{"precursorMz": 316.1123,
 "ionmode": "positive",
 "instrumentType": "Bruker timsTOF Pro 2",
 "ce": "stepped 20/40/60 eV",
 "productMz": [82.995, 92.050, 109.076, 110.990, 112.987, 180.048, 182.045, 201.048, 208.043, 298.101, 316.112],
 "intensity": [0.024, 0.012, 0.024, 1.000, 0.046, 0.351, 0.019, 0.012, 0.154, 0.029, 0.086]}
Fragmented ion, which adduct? [M+H]+. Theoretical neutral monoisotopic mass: 315.1041. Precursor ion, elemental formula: C16H18N3O2S+. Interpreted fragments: 208.043 C10H10NO2S+, 180.048 C9H10NOS+, 110.990 C5H3OS+. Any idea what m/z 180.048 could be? C9H10NOS+. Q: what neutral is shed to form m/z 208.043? C6H8N2. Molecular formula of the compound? C16H17N3O2S. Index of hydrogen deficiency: 10. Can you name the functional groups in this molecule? amide, pyridine, pyrrolidine, thiophene. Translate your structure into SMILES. Cc1ccnc(NC(=O)C2CCCN2C(=O)c2cccs2)c1.
